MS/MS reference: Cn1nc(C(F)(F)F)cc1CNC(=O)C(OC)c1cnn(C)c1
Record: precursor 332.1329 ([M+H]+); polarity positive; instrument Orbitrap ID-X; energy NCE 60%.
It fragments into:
243.086 84
163.048 999 C6H6F3N2+
158.052 300 C6H6F2N3+
145.057 158 C6H7F2N2+
144.049 79
131.041 115 C5H5F2N2+
125.071 149 C6H9N2O+
123.079 84 C6H9N3+
123.055 92 C6H7N2O+
122.047 73
120.055 68 C6H6N3+
111.055 217 C5H7N2O+
109.039 111 C5H5N2O+
95.060 929 C5H7N2+
94.052 122
68.049 112
